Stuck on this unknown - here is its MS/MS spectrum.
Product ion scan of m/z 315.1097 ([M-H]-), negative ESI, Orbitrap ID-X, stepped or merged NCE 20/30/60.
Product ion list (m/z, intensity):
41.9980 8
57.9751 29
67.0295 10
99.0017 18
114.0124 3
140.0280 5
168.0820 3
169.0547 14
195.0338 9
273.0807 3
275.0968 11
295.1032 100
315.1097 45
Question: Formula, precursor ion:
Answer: C13H17F2N4OS-
Question: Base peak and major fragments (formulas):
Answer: 295.1032 C13H16FN4OS-; 275.0968 C13H15N4OS-; 169.0547 C6H9N4S-; 99.0017 C3H3N2S-; 67.0295 C3H3N2-
Question: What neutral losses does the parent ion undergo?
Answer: FH (hydrogen fluoride) to 295.1032
Question: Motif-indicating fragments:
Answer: 41.9980 = cyanate
Question: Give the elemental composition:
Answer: C13H18F2N4OS
Question: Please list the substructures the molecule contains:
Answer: amide; aniline nitrogen
Question: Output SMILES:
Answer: Cc1nnc(N2CC(NC(=O)C3CCC(F)(F)CC3)C2)s1
